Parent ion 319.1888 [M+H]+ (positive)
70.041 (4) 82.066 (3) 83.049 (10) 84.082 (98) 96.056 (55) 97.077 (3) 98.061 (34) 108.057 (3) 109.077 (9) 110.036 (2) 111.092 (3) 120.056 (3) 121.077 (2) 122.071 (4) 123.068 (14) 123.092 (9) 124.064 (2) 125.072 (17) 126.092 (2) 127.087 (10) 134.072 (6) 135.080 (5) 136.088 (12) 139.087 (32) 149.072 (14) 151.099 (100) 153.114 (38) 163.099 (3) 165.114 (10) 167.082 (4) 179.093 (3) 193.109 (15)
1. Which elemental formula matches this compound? C15H22N6O2
2. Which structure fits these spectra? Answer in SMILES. n1[nH]cnc1C1CCCCN1C(=O)COc1c(C)nn(C)c1C
3. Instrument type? Bruker timsTOF Pro 2
4. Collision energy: 40 eV
